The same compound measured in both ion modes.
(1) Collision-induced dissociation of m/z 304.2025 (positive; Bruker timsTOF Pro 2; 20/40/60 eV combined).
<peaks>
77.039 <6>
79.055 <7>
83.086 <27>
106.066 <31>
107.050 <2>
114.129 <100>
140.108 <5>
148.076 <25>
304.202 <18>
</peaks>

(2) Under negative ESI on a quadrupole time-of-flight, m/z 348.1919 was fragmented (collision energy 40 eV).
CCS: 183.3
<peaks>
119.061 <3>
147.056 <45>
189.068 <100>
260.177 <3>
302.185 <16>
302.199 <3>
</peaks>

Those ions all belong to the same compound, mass 303.1952 from 304.2025 as [M+H]+, 303.1937 from 348.1919 as [M+HCOO]-.
Question: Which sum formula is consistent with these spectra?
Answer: C17H25N3O2
Question: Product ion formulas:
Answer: from the [M+HCOO]- precursor, 302.185 C17H24N3O2-, 260.177 C15H22N3O-, 189.068 C10H9N2O2-, 147.056 C8H7N2O-
Question: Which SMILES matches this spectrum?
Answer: CC(=O)Nc1cccc(CNC(=O)N(C)CC2CCCC2)c1
